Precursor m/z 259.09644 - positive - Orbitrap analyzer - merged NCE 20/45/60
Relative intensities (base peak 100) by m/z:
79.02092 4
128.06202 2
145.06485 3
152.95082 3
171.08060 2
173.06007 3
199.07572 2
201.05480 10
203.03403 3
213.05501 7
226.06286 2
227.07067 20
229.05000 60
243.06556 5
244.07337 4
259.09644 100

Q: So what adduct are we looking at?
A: [M+H]+
Q: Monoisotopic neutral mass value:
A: 258.0892
Q: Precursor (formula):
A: C15H15O4+
Q: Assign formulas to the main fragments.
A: 244.07337 C14H12O4+; 243.06556 C14H11O4+; 229.05000 C13H9O4+; 227.07067 C14H11O3+; 213.05501 C13H9O3+; 201.05480 C12H9O3+
Q: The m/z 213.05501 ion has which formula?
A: C13H9O3+
Q: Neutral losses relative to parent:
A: CH3 (a methyl radical) to 244.07337, CH4O (methanol) to 227.07067
Q: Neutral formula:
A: C15H14O4
Q: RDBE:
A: 9
Q: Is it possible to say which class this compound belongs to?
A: Coumarins and derivatives / Pyranocoumarins
Q: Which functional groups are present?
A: methoxy; benzene ring
Q: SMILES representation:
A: COc1c2c(cc3oc(=O)ccc13)OC(C)(C)C=C2
Q: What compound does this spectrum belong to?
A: Xanthoxyletin
